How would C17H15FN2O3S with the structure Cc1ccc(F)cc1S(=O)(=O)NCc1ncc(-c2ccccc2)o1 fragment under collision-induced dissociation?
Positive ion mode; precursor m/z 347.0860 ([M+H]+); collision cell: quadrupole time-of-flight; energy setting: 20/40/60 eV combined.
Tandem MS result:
strong (>30%): 103.0547 158.0605
medium (5-30%): 77.0390 105.0338 347.0865
weak (<5%): 109.0453
